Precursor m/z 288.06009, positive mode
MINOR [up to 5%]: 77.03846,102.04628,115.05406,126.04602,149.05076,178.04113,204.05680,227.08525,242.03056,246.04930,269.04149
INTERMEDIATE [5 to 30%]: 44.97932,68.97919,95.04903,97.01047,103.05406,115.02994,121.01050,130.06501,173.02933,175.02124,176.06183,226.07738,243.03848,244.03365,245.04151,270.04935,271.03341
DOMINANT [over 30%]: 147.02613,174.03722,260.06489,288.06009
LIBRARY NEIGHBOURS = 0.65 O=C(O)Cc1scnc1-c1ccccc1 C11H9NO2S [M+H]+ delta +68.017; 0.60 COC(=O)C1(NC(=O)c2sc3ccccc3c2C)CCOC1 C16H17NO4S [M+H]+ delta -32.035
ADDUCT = [M+H-H2O]+
FORMULA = C14H12FN3O2S
SMILES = OC(CNc1ncc(F)cn1)(c1ccoc1)c1cccs1
NAME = 2-[(5-fluoropyrimidin-2-yl)amino]-1-(furan-3-yl)-1-(thiophen-2-yl)ethan-1-ol
INSTRUMENT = Orbitrap ID-X, MSn scans merged into one pseudo-MS2
COLLISION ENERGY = merged NCE 20/30/40/60
